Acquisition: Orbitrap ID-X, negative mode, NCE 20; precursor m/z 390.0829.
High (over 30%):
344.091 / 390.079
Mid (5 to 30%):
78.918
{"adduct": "[M-H]-", "formula": "C18H22BrN3O2", "fragments": "78.918 Br-", "smiles": "O=C(CCc1cccc(Br)c1)NC1CC(Cn2ccnc2)CC1O"}
